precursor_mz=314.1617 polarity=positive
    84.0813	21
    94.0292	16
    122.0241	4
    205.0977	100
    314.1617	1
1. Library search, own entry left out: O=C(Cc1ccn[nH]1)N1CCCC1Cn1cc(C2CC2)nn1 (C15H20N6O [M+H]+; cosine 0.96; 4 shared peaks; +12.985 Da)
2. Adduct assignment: [M+H]+
3. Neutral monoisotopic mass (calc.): 313.1539
4. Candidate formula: C16H19N5O2
5. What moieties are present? amide; pyridine; pyrrolidine
6. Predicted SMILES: O=C(c1ncccc1O)N1CCCC1Cn1cc(C2CC2)nn1
7. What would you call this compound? 2-[(2S)-2-[(4-cyclopropyl-1H-1,2,3-triazol-1-yl)methyl]pyrrolidine-1-carbonyl]pyridin-3-ol
8. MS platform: Bruker timsTOF Pro 2
9. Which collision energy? 20/40/60 eV combined
10. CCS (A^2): 171.0
